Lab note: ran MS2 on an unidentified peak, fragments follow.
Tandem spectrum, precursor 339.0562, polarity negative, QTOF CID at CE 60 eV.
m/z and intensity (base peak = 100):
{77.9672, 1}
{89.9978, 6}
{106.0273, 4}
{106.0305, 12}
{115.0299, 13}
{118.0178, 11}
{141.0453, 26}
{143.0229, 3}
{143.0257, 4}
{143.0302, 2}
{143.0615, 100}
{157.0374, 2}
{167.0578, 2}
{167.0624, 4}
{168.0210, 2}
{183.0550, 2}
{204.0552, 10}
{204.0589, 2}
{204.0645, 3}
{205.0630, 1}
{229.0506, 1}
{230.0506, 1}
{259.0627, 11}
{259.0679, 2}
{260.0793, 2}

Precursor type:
[M-H]-
Anyone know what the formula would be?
C16H12N4O3S
Propose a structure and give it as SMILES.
Cc1noc2ncc(S(=O)(=O)Nc3cccc4cccnc34)cc12
